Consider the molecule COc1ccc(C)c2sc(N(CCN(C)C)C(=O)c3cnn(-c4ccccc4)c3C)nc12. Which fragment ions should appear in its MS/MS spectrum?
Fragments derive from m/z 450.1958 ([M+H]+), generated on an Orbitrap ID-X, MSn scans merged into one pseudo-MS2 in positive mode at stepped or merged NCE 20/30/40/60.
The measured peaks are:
high (> 30 %): 185.071 | mid (5–30 %): 72.081,77.038,89.038,95.049,116.049,130.065,450.196
